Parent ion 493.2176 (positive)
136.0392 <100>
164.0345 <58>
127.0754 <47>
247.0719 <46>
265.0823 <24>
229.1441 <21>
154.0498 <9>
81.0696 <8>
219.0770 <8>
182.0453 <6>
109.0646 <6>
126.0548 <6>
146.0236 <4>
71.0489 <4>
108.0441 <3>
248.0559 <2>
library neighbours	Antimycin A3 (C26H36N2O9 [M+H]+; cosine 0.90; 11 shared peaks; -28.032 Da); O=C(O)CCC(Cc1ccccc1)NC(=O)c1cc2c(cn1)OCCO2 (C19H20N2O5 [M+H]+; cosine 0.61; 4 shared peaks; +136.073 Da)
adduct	[M+H]+
neutral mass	492.2108
candidate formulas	C21H36ClF3O7 (+0.3 ppm), C24H32N2O9 (-0.9 ppm), C19H29N10O4P (-1.5 ppm), C21H39ClF2O6S (-4.2 ppm), C19H36Cl2F2N4O4 (+4.4 ppm); 141 CHNOPSFCl formulas within 5 ppm
formula	C24H32N2O9
precursor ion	C24H33N2O9+
fragments	265.0823 C12H13N2O5+; 247.0719 C12H11N2O4+; 164.0345 C8H6NO3+; 136.0392 C7H6NO2+; 127.0754 C7H11O2+
class	Benzoic acids and derivatives
smiles	CC=C(NC(=O)c1cccc(NC=O)c1O)C(=O)OC(C)C(OC(=O)C(C)CC)C(CC)C(=O)O
instrument	Orbitrap ID-X
collision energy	merged NCE 20/60
